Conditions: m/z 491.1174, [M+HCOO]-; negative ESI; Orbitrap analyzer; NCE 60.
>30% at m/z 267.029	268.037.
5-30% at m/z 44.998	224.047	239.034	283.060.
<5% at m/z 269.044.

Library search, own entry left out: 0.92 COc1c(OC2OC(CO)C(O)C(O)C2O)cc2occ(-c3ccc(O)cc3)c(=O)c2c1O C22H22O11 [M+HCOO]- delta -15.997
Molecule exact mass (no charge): 446.1213
Chemical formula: C22H22O10
What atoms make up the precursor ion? C23H23O12-
Fragment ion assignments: 283.060 C16H11O5-, 268.037 C15H8O5-, 267.029 C15H7O5-
In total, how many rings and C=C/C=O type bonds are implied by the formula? 12
How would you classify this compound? Flavonoids
Proposed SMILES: COc1c(OC2OC(CO)C(O)C(O)C2O)cc2oc(-c3ccccc3)cc(=O)c2c1O
So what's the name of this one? Oroxylin 7-O-glucoside
